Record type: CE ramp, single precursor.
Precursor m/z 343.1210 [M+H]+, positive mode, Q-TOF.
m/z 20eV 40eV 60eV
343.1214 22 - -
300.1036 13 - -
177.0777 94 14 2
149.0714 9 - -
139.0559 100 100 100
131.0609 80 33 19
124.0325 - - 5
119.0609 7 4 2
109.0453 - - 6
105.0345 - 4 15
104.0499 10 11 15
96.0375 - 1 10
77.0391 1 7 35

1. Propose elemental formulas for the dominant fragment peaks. 139.0559 C8H8FO+, 77.0391 C6H5+
2. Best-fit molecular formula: C17H15FN4O3
3. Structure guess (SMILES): n1nc(COC(=O)Cc2ccc(OC)c(F)c2)n(-c2ccccc2)n1
4. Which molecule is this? (1-phenyl-1H-1,2,3,4-tetrazol-5-yl)methyl 2-(3-fluoro-4-methoxyphenyl)acetate
